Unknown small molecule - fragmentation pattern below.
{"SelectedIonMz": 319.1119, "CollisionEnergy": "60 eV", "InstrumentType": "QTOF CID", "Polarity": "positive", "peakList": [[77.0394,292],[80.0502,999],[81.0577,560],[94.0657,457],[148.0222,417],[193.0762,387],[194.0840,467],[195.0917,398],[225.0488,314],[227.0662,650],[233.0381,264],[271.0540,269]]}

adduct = [M+H]+
precursor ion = C16H19N2O3S+
fragments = 271.0540 C14H11N2O2S+; 233.0381 C11H9N2O2S+; 227.0662 C13H11N2S+; 225.0488 C13H9N2S+
formula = C16H18N2O3S
smiles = COCc1csc(C=Cc2ncc(C(=O)O)c(C(C)C)n2)c1
